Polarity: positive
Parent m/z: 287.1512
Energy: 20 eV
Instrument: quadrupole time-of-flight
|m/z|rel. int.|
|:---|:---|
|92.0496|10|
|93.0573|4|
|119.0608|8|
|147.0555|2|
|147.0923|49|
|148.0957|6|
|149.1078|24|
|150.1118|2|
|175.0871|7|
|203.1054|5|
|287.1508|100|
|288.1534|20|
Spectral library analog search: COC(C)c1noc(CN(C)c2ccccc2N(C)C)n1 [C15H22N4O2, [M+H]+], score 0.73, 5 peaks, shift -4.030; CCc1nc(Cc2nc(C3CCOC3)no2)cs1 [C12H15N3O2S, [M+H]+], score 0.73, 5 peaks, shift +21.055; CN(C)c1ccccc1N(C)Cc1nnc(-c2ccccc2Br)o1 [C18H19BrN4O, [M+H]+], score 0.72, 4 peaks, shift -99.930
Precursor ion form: [M+H]+
Possible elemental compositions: C14H23ClN2O2 (-3.1 ppm), C15H18N4O2 (+3.3 ppm), C7H23ClN8S (-5.5 ppm), C12H24F2O3S (+8.7 ppm); 22 CHNOPSFCl formulas within 10 ppm
Determine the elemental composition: C15H18N4O2
For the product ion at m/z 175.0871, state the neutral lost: C5H8N2O
Identify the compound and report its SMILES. Cc1noc(C)c1NC(=O)N(Cc1ccncc1)C1CC1
